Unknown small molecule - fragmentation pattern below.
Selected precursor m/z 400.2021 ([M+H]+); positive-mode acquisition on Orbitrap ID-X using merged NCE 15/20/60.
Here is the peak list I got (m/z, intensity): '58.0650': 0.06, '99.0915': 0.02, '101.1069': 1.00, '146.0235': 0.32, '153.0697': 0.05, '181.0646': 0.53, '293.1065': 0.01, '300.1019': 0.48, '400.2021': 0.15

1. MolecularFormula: C25H25N3O2
2. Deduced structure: CN1CCN(C(=O)c2ccccc2NC(=O)c2ccc(-c3ccccc3)cc2)CC1
